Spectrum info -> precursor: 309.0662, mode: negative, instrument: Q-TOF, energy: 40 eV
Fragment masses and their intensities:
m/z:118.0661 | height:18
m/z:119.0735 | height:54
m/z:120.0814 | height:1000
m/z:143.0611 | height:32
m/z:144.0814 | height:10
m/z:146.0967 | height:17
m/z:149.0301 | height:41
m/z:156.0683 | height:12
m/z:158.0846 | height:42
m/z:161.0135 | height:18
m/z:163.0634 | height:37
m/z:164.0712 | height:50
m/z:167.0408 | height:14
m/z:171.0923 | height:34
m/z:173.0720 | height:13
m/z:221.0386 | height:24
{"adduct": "[M-H]-", "neutral_mass": "310.0736", "formula": "C12H14N4O4S", "rdbe": "8", "smiles": "CCc1ccc(NS(=O)(=O)c2cnnn2C)c(C(=O)O)c1"}
